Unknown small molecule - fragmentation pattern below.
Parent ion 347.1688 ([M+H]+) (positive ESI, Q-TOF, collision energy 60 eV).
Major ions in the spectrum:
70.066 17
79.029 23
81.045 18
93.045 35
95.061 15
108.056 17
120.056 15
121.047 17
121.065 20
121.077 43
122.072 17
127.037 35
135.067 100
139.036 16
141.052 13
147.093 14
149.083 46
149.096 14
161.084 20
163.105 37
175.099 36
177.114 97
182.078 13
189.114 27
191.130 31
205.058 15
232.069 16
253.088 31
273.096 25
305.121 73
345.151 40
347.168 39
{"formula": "C18H20F2N4O", "name": "2-(2,4-difluorophenyl)-4-[6-(pyrrolidin-1-yl)pyrimidin-4-yl]morpholine", "smiles": "Fc1ccc(C2CN(c3cc(N4CCCC4)ncn3)CCO2)c(F)c1"}
